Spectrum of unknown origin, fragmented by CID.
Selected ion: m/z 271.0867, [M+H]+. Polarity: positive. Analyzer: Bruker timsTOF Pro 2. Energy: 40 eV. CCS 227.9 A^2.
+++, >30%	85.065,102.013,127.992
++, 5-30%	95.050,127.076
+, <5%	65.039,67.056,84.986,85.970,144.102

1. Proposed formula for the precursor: C10H15N4O3S+
2. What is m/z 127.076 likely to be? C7H11O2+
3. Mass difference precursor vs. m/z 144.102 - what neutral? C3HN3OS
4. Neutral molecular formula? C10H14N4O3S
5. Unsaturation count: 6
6. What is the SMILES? COC(=O)CC1(NC(=O)Nc2nncs2)CCC1
